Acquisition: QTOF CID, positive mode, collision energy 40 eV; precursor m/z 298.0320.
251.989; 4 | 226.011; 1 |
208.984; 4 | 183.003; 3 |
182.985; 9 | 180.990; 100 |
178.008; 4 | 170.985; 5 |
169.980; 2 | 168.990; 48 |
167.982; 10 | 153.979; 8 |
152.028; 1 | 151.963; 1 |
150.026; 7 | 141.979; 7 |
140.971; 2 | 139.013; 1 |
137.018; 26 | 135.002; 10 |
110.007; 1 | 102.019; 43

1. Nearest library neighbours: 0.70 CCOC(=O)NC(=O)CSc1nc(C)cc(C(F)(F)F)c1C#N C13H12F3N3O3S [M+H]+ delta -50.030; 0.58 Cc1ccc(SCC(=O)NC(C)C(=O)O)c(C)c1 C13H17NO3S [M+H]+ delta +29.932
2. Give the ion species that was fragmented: [M+H]+
3. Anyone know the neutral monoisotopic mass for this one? 297.0242
4. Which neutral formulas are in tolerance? C11H11N3O3S2 (+1.8 ppm), C9H16NO4PS2 (-3.7 ppm), C12H12NO4PS (+7.6 ppm), C7H8F5NO6 (-8.3 ppm), C7H9ClFN5O5 (-9.8 ppm); 59 CHNOPSFCl formulas within 10 ppm
5. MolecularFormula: C11H11N3O3S2
6. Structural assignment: c1csc2c(SCC(=O)NC(=O)OCC)ncnc12
